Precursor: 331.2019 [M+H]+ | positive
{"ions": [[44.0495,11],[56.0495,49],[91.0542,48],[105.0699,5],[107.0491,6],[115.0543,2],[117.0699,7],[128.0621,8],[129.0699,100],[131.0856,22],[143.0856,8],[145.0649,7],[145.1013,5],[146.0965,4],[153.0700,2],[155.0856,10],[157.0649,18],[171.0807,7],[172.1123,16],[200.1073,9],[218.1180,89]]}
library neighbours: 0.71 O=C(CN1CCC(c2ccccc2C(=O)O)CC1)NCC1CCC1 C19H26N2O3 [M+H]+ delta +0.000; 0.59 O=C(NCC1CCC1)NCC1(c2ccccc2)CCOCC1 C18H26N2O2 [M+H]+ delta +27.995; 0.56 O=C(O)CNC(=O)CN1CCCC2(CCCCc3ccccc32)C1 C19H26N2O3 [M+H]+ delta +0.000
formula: C19H26N2O3
smiles: CC(C(=O)NC1CCCC1)N1CC(C(=O)O)C(c2ccccc2)C1
name: rac-(3R,4S)-1-[1-(cyclopentylcarbamoyl)ethyl]-4-phenylpyrrolidine-3-carboxylic acid
instrument: Orbitrap ID-X
collision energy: NCE 60
